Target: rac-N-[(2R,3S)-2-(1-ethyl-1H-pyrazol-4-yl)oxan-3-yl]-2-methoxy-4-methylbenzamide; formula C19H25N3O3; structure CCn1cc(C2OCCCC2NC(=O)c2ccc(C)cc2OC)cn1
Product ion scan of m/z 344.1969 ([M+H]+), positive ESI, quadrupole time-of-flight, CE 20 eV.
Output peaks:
s >30%	149.060 [C9H9O2+] 179.119 [C10H15N2O+]
m 5-30%	166.087 [C9H12NO2+] 344.198 [C19H26N3O3+]
w <5%	178.135 [C10H16N3+] 248.129 [C14H18NO3+]
